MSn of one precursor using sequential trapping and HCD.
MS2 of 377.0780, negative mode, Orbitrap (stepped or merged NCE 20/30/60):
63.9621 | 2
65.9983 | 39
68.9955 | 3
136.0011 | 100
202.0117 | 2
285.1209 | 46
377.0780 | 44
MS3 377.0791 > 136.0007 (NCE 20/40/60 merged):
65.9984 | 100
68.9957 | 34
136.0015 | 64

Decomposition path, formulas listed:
C15H16F3N2O4S- -(C11H15NO3S)-> C4HF3NO-
Ion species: [M-H]-. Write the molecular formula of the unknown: C15H17F3N2O4S. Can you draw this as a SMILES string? O=S(=O)(NC1CCCCCC1)c1ccc(-c2cc(C(F)(F)F)on2)o1. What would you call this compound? N-CYCLOHEPTYL-5-[5-(TRIFLUOROMETHYL)-1,2-OXAZOL-3-YL]FURAN-2-SULFONAMIDE.
